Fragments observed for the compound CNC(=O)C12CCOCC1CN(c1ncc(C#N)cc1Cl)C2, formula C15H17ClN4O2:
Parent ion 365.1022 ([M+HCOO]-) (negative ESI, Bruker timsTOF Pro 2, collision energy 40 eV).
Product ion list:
BIG PEAKS (above 30% of base peak) at m/z 152.002 [C6H3ClN3-].
MID-SIZE PEAKS (5-30%) at m/z 97.065 [C6H9O-] 116.026 [C6H2N3-] 126.092 [C7H12NO-] 154.087 [C8H12NO2-] 262.077 [C13H13ClN3O-] 263.082.
SMALL PEAKS (below 5%) at m/z 137.067 165.011 208.090 232.071.
